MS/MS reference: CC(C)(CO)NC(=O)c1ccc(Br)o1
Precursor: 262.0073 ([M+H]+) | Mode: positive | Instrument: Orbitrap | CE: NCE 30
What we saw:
|| m/z || RA || ion ||
|| 55.0542 || 4 || C4H7+ ||
|| 73.0647 || 9 || C4H9O+ ||
|| 172.9234 || 41 || C5H2BrO2+ ||
|| 189.9498 || 100 || C5H5BrNO2+ ||
